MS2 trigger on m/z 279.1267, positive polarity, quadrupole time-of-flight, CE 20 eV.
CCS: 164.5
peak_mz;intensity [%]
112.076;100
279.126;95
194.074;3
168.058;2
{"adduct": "[M+H]+", "formula": "C15H19ClN2O", "fragments": "194.074 C11H13ClN+, 112.076 C6H10NO+", "name": "N-[2-(5-chloro-1,2,3,4-tetrahydroisoquinolin-2-yl)ethyl]cyclopropanecarboxamide", "smiles": "C1CC1C(=O)NCCN1CCc2c(Cl)cccc2C1"}
